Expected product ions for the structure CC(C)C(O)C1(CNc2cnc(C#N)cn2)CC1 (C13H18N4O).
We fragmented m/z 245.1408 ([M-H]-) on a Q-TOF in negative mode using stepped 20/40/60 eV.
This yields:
strong (>30%): 119.0366 [C5H3N4-] 245.1406 [C13H17N4O-]
medium (5-30%): 92.0258 [C4H2N3-] 117.0206 [C5HN4-] 173.0832 [C9H9N4-] 243.1252
weak (<5%): 65.0156
